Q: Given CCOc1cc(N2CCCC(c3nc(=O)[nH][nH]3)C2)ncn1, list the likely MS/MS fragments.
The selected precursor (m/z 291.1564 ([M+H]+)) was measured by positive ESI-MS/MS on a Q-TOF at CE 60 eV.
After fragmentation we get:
Ion m/z	RelativeIntensity (%)	Ion
68.0136	26
80.0499	45	C5H6N+
81.0452	29	C4H5N2+
82.0657	41	C5H8N+
84.0814	74	C5H10N+
92.0499	35
94.0658	27
95.0244	51	C4H3N2O+
98.0353	76	C3H4N3O+
107.0608	22	C6H7N2+
109.0764	50
112.0511	66	C4H6N3O+
124.0509	60	C5H6N3O+
136.0508	28	C6H6N3O+
138.0667	61	C6H8N3O+
140.0822	100	C6H10N3O+
150.0666	28	C7H8N3O+
152.0823	83	C7H10N3O+
167.0934	21	C7H11N4O+
